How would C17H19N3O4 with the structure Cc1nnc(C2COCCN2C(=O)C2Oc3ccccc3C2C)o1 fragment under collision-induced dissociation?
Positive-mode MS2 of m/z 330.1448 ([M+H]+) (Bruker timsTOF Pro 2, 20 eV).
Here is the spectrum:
strong (>30%): 86.060 [C4H8NO+] 133.065 [C9H9O+] 137.071 [C7H9N2O+] 170.093 [C7H12N3O2+]
medium (5-30%): 85.040 [C3H5N2O+] 246.113 [C14H16NO3+] 330.145 [C17H20N3O4+]
weak (<5%): 105.070 [C8H9+]
